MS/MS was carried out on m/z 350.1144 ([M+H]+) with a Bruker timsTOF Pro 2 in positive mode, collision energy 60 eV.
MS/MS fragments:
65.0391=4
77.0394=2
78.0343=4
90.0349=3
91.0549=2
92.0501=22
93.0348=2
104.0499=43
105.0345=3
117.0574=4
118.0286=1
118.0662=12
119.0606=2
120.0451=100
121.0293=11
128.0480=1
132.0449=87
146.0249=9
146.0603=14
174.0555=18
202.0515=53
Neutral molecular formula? C19H15N3O4. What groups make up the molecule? amide; lactam; imide; benzene ring. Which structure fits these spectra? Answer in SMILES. O=C1CN(C(=O)c2ccc(N3C(=O)CCC3=O)cc2)c2ccccc2N1.
